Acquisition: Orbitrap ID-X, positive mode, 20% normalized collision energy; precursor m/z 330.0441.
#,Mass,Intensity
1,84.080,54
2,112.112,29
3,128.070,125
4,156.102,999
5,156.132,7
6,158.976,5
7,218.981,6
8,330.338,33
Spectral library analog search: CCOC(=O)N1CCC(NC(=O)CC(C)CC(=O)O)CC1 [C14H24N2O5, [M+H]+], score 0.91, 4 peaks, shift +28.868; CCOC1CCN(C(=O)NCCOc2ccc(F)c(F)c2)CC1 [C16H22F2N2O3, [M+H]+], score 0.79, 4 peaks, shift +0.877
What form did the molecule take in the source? [M+H]+
Based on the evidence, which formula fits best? C12H16BrN3O3
Label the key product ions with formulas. 156.102 C8H14NO2+; 128.070 C6H10NO2+; 84.080 C5H10N+
Substructure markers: 84.080 = tetrahydropyridinium (piperidine type)
Structure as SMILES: N1(C(=O)OCC)CCCC(Oc2ncc(Br)cn2)C1
